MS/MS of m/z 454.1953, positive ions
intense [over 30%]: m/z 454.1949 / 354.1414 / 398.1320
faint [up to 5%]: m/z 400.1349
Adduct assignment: [M+Na]+. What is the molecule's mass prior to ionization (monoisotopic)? 431.2056. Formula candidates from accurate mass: C22H29N3O6 (+1.0 ppm), C15H26FN9O5 (+4.6 ppm), C17H35F2N3O3S2 (-6.3 ppm); 112 CHNOPSFCl formulas within 10 ppm. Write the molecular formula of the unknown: C22H29N3O6. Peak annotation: 398.1320 C18H21N3NaO6+, 354.1414 C17H21N3NaO4+. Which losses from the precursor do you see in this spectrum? C4H8 (butene) to 398.1320; C5H8O2 (a Boc group, as isobutene + CO2) to 354.1414. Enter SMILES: COc1ccc(OC)c(-c2cc(C(=O)NC3CCCN(C(=O)OC(C)(C)C)C3)no2)c1. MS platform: Bruker timsTOF Pro 2. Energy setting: 20 eV. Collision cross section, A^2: 211.5.
